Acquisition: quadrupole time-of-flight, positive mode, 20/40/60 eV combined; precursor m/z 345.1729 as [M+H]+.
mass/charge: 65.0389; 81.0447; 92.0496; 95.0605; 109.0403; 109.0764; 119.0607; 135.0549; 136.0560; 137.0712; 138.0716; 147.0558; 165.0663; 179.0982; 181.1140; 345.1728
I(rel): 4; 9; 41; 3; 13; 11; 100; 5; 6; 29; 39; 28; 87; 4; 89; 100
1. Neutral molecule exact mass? 344.1649
2. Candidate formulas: C12H29ClN4O3S (+2.1 ppm), C18H21FN4O2 (+2.2 ppm), C17H25FO6 (+6.1 ppm), C13H30ClN2O4P (+7.1 ppm), C12H26ClFN4O4 (+8.6 ppm); 54 CHNOPSFCl formulas within 10 ppm
3. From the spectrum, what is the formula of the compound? C18H21FN4O2
4. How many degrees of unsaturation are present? 10
5. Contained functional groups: amide; aniline nitrogen; benzene ring; piperazine; pyrazole; aryl fluoride
6. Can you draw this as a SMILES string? O=C(c1c[nH]nc1C1CCOC1)N1CCN(c2ccc(F)cc2)CC1
